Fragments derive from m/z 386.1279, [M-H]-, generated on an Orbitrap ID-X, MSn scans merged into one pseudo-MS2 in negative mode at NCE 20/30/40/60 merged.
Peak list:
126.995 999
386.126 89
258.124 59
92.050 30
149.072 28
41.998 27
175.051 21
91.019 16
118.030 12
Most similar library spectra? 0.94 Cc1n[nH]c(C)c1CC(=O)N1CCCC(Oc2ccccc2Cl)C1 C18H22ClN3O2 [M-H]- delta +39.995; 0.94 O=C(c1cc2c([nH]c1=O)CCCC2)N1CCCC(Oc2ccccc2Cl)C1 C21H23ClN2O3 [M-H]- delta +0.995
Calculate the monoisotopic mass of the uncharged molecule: 387.1350
Elemental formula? C20H22ClN3O3
Peak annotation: 258.124 C14H16N3O2-; 126.995 C6H4ClO-
Predicted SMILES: CNC(=O)c1cccc(NC(=O)N2CCC(Oc3ccccc3Cl)CC2)c1
